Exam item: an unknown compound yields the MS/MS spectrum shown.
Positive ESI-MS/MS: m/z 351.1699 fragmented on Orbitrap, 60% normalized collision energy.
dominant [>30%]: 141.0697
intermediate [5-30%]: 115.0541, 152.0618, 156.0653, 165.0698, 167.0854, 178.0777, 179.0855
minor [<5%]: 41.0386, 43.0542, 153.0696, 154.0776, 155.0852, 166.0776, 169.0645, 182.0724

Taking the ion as [M+H]+, the neutral mass is 351.1699 - 1.0073 = 350.1626 Da.
28 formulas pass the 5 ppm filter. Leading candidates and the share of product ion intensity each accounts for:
C19H24F2N2S -0.6 ppm, 99%
C21H22N2O3 -1.2 ppm, 100%
C15H23N6O2P +1.8 ppm, 94%
C14H22N8OS -3.2 ppm, 94%
C14H19FN8O2 +3.2 ppm, 94%
m/z 182.0724 is explained by C21H22N2O3 as C13H10O+; no subformula of C19H24F2N2S matches it.
Consensus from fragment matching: C21H22N2O3 (-1.2 ppm error, RDBE 12).
Fragments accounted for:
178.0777 C14H10+, loss of C7H13N2O3
167.0854 C13H11+, loss of C8H12N2O3
165.0698 C13H9+, loss of C8H14N2O3
152.0618 C12H8+, loss of C9H15N2O3
141.0697 C11H9+, loss of C10H14N2O3
Bond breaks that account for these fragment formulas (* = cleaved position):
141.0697 *Cc1cccc2ccccc12
Our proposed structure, CC(C)c1cc(C(=O)N2CC(OCc3cccc4ccccc34)C2)no1, matches the formula C21H22N2O3.
